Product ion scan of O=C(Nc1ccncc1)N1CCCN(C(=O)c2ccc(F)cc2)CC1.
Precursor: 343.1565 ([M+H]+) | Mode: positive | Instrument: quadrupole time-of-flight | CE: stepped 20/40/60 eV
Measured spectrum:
strong (>30%): 223.124 [C12H16FN2O+] 121.040
medium (5-30%): 343.157 [C18H20FN4O2+] 123.025 [C7H4FO+] 95.030 [C6H4F+]
weak (<5%): 180.082 [C10H11FNO+] 93.045 [C5H5N2+]
Collision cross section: 180.1
